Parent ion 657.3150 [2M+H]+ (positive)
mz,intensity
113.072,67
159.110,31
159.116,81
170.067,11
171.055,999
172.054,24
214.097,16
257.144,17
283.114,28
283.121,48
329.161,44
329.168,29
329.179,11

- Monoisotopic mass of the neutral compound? 328.1535
- Deduce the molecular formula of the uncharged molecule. C17H20N4O3
- Structure, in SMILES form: N1(C(=O)c2cc(-c3ccccc3)[nH]n2)CCN(C(=O)OCC)CC1
- MS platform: Bruker timsTOF Pro 2
- Collision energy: 60 eV
- Collision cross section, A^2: 269.7
